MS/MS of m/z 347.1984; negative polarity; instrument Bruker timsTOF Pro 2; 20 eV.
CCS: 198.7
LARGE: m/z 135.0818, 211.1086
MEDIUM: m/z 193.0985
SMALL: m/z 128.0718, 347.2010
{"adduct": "[M-H]-", "formula": "C19H28N2O4", "name": "4-{[3-(2,3,5-trimethylphenoxy)propanamido]methyl}oxane-4-carboxamide", "smiles": "Cc1cc(C)c(C)c(OCCC(=O)NCC2(C(N)=O)CCOCC2)c1"}
